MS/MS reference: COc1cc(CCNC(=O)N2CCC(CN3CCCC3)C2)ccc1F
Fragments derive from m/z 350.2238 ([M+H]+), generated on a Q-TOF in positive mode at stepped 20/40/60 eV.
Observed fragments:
peak,m/z,интенсивность %,отнесение
1,350.225,100,C19H29FN3O2+
2,181.134,37,C10H17N2O+
3,155.155,9,C9H19N2+
4,84.081,64,C5H10N+
